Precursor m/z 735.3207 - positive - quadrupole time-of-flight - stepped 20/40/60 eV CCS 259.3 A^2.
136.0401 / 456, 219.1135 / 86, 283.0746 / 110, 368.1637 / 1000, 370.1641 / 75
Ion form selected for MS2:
[2M+H]+
From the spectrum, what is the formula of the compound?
C17H25N3O4S
Calculated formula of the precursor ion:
C34H51N6O8S2+
Product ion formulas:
368.1637 C17H26N3O4S+, 283.0746 C12H15N2O4S+, 136.0401 C7H6NO2+
Rings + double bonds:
7
Proposed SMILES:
c1cc(OC)ncc1C(=O)N1CCCC(S(=O)(=O)NC2CCCC2)C1
